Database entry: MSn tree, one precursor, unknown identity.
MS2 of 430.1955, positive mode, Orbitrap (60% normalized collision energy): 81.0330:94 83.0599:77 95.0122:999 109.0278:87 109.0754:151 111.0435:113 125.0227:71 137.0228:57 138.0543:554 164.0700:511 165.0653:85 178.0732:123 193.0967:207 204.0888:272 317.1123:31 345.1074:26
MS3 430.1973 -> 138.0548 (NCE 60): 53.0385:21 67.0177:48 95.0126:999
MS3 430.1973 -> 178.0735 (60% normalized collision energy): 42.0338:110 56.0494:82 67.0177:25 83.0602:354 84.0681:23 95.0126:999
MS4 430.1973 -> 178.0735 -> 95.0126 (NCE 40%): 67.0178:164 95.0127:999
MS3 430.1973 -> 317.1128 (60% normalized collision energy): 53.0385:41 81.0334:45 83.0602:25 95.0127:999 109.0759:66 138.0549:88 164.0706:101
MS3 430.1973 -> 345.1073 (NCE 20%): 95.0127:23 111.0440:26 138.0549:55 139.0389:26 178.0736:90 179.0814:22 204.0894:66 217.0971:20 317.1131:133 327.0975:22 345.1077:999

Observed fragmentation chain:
C22H28N3O6+ -(C15H20N2O4)-> C7H8NO2+
C22H28N3O6+ -(C13H18NO4)-> C9H10N2O2+ -(C4H7N2)-> C5H3O2+
C22H28N3O6+ -(C6H11NO)-> C16H17N2O5+
C22H28N3O6+ -(C5H11N)-> C17H17N2O6+
1. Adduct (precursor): [M+H]+
2. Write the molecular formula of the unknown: C22H27N3O6
3. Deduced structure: O=C(COc1coc(CN2CCN(C(=O)c3ccco3)CC2)cc1=O)N1CCCCC1
